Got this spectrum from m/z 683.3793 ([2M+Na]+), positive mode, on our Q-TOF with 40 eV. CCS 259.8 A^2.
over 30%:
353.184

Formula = C19H26N2O3
Fragments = 353.184 C19H26N2NaO3+
